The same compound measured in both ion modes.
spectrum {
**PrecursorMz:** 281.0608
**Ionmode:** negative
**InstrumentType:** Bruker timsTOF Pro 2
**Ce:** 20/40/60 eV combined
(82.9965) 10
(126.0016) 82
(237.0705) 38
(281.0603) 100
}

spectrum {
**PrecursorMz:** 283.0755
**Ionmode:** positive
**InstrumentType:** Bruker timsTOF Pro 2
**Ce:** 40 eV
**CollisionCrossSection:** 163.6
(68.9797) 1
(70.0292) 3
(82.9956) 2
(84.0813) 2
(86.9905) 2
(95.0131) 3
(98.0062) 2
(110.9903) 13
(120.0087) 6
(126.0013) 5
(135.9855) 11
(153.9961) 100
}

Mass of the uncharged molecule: 282.0681 from 281.0608 as [M-H]-, 282.0682 from 283.0755 as [M+H]+.
1. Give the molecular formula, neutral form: C12H14N2O4S
2. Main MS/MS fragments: from the [M+H]+ precursor, 153.9961 C6H4NO2S+, 135.9855 C6H2NOS+, 126.0013 C5H4NOS+, 110.9903 C5H3OS+, 95.0131 C5H3O2+
3. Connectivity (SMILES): NC(=O)c1csc(C(=O)N2CCCC(C(=O)O)C2)c1
